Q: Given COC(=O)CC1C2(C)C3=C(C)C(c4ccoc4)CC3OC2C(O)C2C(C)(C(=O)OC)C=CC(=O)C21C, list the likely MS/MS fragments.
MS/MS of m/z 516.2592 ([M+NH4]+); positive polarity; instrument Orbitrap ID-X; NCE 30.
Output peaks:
Mass	Abundance [%]	label
81.0696	10.7	C6H9+
145.0646	14.6	C10H9O+
147.0803	100.0	C10H11O+
193.0856	9.9	C11H13O3+
199.1121	9.5	C14H15O+
201.0912	16.2	C13H13O2+
225.0913	13.8	C15H13O2+
227.1064	10.2	C15H15O2+
243.1013	12.7	C15H15O3+
257.1177	10.0	C16H17O3+
371.1649	15.1	C25H23O3+
389.1751	16.4	C25H25O4+
431.1859	16.1	C27H27O5+
435.1813	11.3	C26H27O6+
449.1968	52.2	C27H29O6+
467.2070	51.1	C27H31O7+
